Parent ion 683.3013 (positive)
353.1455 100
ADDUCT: [2M+Na]+
NEUTRAL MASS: 330.1555
FORMULA: C16H21F3N2O2
INSTRUMENT: Bruker timsTOF Pro 2
COLLISION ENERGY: stepped 20/40/60 eV
CCS: 249.1
